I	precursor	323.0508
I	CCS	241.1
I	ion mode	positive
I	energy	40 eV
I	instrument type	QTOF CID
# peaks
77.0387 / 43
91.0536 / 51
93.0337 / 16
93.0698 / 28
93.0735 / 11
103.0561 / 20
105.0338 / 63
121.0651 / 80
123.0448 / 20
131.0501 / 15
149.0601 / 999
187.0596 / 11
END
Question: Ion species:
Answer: [M+H]+
Question: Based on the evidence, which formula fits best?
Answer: C16H15ClO3S
Question: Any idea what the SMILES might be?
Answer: O=S(Cc1ccccc1Cl)Cc1cccc2c1OCCO2
Question: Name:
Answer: 5-{[(2-chlorophenyl)methanesulfinyl]methyl}-2,3-dihydro-1,4-benzodioxine
